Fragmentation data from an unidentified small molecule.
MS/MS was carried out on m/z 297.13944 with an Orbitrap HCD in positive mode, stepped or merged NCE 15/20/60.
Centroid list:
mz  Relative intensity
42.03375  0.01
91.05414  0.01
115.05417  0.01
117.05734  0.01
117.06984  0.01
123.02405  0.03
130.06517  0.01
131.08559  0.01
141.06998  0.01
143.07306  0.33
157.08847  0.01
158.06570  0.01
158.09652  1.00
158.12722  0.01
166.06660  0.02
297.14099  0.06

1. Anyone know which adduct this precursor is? [M+H]+
2. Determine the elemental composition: C18H17FN2O
3. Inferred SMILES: Cc1[nH]c2ccccc2c1CCNC(=O)c1ccccc1F
